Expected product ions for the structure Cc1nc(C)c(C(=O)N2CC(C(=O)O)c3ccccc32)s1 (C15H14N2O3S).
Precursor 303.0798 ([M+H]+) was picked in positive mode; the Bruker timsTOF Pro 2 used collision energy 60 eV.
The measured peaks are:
{118.0655, 100}
{116.0499, 78}
{70.9952, 74}
{91.0544, 63}
{113.0298, 46}
{114.0375, 30}
{72.0029, 24}
{128.0494, 23}
{106.0655, 21}
{112.0215, 19}
{134.0607, 16}
{89.0385, 15}
Ion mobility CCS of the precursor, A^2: 167.7
